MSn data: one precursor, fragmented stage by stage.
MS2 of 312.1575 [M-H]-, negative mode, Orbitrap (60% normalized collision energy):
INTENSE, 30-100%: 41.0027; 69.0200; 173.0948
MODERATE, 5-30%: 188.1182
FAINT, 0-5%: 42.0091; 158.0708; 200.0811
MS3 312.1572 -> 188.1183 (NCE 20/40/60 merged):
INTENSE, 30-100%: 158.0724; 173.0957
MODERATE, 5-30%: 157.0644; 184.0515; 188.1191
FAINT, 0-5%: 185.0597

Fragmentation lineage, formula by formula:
C15H18N7O- -(C4H4N4O)-> C11H14N3-
formula	C15H19N7O
smiles	C(Cn1cnnn1)C(=O)Nc1ccc2c(c1)nc(C(C)C)n2C
